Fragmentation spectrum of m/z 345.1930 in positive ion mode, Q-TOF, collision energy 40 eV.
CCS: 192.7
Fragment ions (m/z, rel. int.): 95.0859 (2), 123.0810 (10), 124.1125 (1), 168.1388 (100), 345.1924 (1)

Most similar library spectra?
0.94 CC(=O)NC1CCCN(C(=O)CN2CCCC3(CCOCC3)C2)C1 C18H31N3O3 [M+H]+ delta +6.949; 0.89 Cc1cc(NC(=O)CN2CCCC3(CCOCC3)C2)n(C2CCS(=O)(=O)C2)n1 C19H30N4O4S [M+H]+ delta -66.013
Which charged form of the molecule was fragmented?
[M+H]+
What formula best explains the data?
C18H24N4O3
Peak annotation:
168.1388 C10H18NO+; 123.0810 C8H11O+
Substructures:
amide, tertiary amine, benzene ring, piperidine, imidazole
Deduced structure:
O=C(CN1CCCC2(CCOCC2)C1)Nc1ccc2[nH]c(=O)[nH]c2c1
